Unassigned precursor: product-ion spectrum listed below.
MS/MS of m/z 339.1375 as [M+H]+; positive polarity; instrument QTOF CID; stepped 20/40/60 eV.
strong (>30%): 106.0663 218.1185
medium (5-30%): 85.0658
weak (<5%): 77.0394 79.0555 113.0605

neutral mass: 338.1300
formula: C16H22N2O4S
smiles: C=CCNS(=O)(=O)Cc1ccc(NC(=O)C2CCOCC2)cc1
name: N-(4-{[(prop-2-en-1-yl)sulfamoyl]methyl}phenyl)oxane-4-carboxamide
